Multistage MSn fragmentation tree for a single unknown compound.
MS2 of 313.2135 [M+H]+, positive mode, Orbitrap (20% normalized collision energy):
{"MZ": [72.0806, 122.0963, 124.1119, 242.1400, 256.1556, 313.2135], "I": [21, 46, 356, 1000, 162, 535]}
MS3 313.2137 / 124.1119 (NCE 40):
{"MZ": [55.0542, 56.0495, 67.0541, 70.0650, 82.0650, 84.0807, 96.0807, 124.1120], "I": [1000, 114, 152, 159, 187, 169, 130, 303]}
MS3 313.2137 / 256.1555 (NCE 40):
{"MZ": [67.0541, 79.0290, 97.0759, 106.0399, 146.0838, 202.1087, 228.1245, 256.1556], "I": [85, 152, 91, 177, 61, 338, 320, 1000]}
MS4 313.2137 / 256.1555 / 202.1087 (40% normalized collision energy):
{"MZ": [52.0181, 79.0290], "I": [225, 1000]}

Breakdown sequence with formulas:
C17H25N6+, minus C9H11N5 gives C8H14N+
C17H25N6+, minus C3H7N gives C14H18N5+, minus C4H6 gives C10H12N5+
{"formula": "C17H24N6", "smiles": "c1(NC2CCN(C3CC3)CC2)ccc(-n2nc(C)cc2C)nn1"}
